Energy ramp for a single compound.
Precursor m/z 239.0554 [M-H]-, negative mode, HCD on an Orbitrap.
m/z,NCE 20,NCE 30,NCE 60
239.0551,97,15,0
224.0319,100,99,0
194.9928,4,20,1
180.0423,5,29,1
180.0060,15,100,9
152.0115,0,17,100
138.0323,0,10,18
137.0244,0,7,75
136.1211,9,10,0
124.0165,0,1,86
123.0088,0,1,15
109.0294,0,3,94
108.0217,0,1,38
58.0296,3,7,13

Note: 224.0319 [C10H8O6-] is the top peak at low CE, replaced by 152.0115 [C7H4O4-] once the energy is high.
{"fragments": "224.0319 C10H8O6-, 180.0423 C9H8O4-, 180.0060 C8H4O5-, 152.0115 C7H4O4-, 138.0323 C7H6O3-, 137.0244 C7H5O3-, 124.0165 C6H4O3-, 123.0088 C6H3O3-", "formula": "C11H12O6", "name": "4,6-dihydroxy-3-(1-hydroxyethyl)-5-methoxy-3H-2-benzofuran-1-one", "smiles": "COc1c(O)cc2c(c1O)C(C(C)O)OC2=O"}
